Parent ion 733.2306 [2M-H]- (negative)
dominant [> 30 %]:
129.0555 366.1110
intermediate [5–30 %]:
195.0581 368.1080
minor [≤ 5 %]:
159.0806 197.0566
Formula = C18H22ClNO5
Smiles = O=C(O)CC1CN(C(=O)C2(c3ccccc3Cl)CCOCC2)CCO1
Instrument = Bruker timsTOF Pro 2
Collision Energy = 60 eV
Ccs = 256.3
